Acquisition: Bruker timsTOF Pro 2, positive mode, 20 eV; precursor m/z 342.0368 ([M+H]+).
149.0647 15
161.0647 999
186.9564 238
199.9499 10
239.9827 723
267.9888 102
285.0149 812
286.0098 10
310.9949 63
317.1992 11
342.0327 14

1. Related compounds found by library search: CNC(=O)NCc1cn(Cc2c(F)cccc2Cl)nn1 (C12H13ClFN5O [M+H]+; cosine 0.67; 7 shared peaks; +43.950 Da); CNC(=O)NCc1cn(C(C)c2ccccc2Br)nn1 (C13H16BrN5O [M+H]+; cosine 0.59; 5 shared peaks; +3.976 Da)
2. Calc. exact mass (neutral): 341.0288
3. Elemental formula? C12H13BrFN5O
4. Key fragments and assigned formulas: 285.0149 C10H11BrFN4+, 267.9888 C10H8BrFN3+, 186.9564 C7H5BrF+
5. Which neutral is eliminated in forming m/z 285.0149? C2H3NO
6. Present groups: urea, benzene ring, aryl fluoride, aryl bromide
7. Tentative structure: CNC(=O)NCc1cn(Cc2ccc(F)cc2Br)nn1
8. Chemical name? 1-({1-[(2-bromo-4-fluorophenyl)methyl]-1H-1,2,3-triazol-4-yl}methyl)-3-methylurea
